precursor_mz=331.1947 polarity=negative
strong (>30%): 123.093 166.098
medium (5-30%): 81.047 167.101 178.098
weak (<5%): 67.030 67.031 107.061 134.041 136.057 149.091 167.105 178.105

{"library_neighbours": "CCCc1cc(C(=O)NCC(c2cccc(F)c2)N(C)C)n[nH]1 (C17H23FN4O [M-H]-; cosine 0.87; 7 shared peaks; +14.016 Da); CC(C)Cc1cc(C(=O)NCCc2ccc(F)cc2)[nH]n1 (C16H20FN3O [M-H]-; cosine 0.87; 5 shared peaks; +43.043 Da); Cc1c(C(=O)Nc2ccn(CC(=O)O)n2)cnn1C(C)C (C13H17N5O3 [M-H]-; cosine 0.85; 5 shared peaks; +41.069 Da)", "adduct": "[M-H]-", "formula": "C18H25FN4O", "precursor_ion": "C18H24FN4O-", "rdbe": "8", "smiles": "CN(C)C(CNC(=O)c1cc(C(C)(C)C)n[nH]1)c1cccc(F)c1", "instrument": "Bruker timsTOF Pro 2", "collision_energy": "40 eV", "ccs": "191.1"}
